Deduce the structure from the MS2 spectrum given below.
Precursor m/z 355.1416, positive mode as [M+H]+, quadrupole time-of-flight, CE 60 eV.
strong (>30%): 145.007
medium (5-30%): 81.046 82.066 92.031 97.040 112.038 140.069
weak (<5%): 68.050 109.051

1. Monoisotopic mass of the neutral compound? 354.1337
2. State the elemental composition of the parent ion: C13H22F3N4O2S+
3. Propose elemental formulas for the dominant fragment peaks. 145.007 C4H5N2O2S+, 140.069 C5H9F3N+, 112.038 C3H5F3N+, 92.031 C3H4F2N+, 82.066 C5H8N+
4. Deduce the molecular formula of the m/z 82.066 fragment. C5H8N+
5. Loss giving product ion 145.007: C9H17F3N2
6. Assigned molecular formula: C13H21F3N4O2S
7. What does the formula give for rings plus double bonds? 4
8. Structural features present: tertiary amine, sulfonamide, pyrrolidine, pyrazole, trifluoromethyl
9. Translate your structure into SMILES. C1(CN(CC)CC(F)(F)F)CCN(S(=O)(=O)c2cnn(C)c2)C1
10. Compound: ethyl({1-[(1-methyl-1H-pyrazol-4-yl)sulfonyl]pyrrolidin-3-yl}methyl)(2,2,2-trifluoroethyl)amine
